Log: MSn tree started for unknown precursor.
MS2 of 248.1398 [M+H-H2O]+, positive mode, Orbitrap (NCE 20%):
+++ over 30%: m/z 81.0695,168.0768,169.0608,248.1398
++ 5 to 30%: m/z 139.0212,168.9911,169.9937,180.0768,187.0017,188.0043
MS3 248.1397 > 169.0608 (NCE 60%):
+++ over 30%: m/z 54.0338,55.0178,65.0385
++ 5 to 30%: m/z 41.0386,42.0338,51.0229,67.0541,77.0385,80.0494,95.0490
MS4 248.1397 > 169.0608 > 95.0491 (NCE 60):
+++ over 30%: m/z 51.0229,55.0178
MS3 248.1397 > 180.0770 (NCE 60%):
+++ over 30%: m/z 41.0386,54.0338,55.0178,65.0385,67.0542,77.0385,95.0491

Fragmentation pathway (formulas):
C13H18N3O2+ -(C5H8)-> C8H10N3O2+
What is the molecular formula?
C13H19N3O3
Putative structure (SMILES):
Cc1n[nH]c(=O)c(C(=O)NCC2CCCC2O)c1C
